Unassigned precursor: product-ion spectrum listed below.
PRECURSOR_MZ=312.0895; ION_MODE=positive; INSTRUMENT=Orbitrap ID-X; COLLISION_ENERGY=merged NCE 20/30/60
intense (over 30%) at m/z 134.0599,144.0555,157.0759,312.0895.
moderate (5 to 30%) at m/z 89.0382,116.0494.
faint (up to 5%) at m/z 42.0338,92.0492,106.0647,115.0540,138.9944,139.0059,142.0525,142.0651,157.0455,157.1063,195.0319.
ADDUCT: [M+H]+
NEUTRAL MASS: 311.0825
FORMULA: C17H14ClN3O
SMILES: CC(=NNC(=O)c1ccc(Cl)cc1)c1ccc2[nH]ccc2c1
